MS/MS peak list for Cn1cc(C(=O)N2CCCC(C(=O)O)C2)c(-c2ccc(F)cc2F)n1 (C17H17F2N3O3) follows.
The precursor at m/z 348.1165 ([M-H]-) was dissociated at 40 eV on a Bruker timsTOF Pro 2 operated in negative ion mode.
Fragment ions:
136.0206,5
203.0988,30
215.0502,5
216.0583,100
218.1189,6
227.0995,9
230.0976,5
CCS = 190.4
